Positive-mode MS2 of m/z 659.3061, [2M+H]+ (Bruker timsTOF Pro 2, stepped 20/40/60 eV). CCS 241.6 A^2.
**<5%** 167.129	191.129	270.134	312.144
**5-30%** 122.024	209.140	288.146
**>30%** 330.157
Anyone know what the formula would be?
C16H19N5O3
Can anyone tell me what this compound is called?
N-{3-[1-(2-hydroxypyridine-3-carbonyl)piperidin-3-yl]-1H-pyrazol-4-yl}acetamide
Molecular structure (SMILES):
C1CC(c2n[nH]cc2NC(C)=O)CN(C(=O)c2cccnc2O)C1
